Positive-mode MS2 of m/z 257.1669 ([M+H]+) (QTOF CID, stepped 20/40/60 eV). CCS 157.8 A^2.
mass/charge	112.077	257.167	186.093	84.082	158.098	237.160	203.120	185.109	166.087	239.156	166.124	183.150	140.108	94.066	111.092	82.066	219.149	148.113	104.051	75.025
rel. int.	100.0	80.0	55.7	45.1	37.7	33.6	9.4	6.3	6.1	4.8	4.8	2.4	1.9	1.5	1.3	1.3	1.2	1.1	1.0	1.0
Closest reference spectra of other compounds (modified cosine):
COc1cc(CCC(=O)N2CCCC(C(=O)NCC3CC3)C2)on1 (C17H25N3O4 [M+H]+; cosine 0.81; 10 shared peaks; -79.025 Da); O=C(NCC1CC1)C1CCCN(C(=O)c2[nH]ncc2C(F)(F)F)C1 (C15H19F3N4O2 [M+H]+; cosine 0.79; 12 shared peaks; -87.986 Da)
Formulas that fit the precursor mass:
C6H21FN8S (+0.9 ppm), C13H21FN2O2 (+3.6 ppm), C13H24N2OS (-5.1 ppm); 9 CHNOPSFCl formulas within 10 ppm
Formula:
C13H21FN2O2
Unsaturation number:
4
Groups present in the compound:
amide, piperidine
Elucidated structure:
O=C(NCC1CC1)C1CCCN(C(=O)CCF)C1
